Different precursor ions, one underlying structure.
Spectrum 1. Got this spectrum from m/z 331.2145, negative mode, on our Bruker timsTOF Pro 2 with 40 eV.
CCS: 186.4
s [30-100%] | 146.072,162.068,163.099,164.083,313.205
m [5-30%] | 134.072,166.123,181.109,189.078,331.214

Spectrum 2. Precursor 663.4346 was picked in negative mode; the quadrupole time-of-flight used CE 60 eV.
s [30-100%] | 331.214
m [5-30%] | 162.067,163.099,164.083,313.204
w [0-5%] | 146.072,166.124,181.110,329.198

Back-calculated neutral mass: 332.2218 from 331.2145 as [M-H]-; 332.2209 from 663.4346 as [2M-H]-.
Top-ranked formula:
C18H28N4O2
Peak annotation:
from the [M-H]- precursor, 313.205 C18H25N4O-; 164.083 C8H10N3O-; 163.099 C8H11N4-; 162.068 C8H8N3O-; 146.072 C8H8N3-
Give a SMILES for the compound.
CC1(C)CCC(=CC(=O)NCC2CC(c3nnc[nH]3)CC2O)CC1
